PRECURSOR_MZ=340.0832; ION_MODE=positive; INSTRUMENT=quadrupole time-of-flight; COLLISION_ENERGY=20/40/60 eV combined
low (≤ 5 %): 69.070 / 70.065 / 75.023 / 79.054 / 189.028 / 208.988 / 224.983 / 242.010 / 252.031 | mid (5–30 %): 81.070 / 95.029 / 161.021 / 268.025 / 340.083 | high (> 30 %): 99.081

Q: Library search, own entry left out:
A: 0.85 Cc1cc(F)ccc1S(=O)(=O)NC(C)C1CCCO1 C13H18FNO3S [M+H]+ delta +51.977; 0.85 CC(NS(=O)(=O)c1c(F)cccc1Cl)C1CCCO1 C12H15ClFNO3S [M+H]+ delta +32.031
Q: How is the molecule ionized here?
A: [M+H]+
Q: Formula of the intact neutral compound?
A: C13H16F3NO4S
Q: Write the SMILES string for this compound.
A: O=S(=O)(NC(C)C1CCCO1)c1cccc(OC(F)(F)F)c1
Q: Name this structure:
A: N-[1-(oxolan-2-yl)ethyl]-3-(trifluoromethoxy)benzene-1-sulfonamide
